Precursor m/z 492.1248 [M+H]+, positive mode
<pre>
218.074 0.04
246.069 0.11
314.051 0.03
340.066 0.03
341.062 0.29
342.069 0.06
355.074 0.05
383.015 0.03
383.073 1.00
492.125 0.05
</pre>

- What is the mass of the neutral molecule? 491.1183
- Candidate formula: C25H22ClN5O2S
- Fragment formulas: 383.073 C19H16ClN4OS+; 341.062 C17H14ClN4S+; 314.051 C16H13ClN3S+; 246.069 C12H12N3OS+; 218.074 C11H12N3S+
- Fragment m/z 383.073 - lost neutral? C6H7NO
- What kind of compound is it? Organoheterocyclic compounds > Thienodiazepines
- Can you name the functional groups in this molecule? amide, phenol, benzene ring, thiophene, aryl chloride
- Compound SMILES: Cc1sc2c(c1C)C(c1ccc(Cl)cc1)=NC(CC(=O)Nc1ccc(O)cc1)c1nnc(C)n1-2
- Best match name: birabresib
- Instrument: Orbitrap ID-X
- Collision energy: NCE 30
